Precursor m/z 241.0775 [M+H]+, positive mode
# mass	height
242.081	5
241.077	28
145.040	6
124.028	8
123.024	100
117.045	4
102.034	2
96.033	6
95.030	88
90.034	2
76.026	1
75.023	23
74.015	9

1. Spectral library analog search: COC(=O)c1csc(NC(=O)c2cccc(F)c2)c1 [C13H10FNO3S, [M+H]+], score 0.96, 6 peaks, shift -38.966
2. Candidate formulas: C8H17ClN2O2S (+1.2 ppm), C14H9FN2O (+1.4 ppm), C12H14FO2P (-5.5 ppm), C7H6F2N8 (+7.8 ppm), C8H11F3N2O3 (-8.1 ppm); 18 CHNOPSFCl formulas within 10 ppm
3. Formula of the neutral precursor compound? C14H9FN2O
4. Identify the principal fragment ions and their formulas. 145.040 C8H5N2O+, 123.024 C7H4FO+, 95.030 C6H4F+, 75.023 C6H3+, 74.015 C6H2+
5. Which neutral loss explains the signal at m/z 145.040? C6H5F
6. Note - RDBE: 11
7. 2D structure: N#Cc1cccc(NC(=O)c2cccc(F)c2)c1
8. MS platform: Bruker timsTOF Pro 2
9. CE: stepped 20/40/60 eV
10. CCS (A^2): 158.2
